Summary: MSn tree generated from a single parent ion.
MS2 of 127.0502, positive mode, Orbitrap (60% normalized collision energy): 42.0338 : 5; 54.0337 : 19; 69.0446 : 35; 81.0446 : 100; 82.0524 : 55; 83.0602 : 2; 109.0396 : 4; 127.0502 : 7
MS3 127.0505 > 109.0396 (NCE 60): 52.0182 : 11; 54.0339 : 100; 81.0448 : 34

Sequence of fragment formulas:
C5H7N2O2+ -(H2O)-> C5H5N2O+
Which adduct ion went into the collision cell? [M+H]+. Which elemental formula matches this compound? C5H6N2O2. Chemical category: Amino acids, peptides, and analogues. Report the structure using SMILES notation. O=C(O)Cn1ccnc1. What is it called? 1-Imidazoleacetic acid.
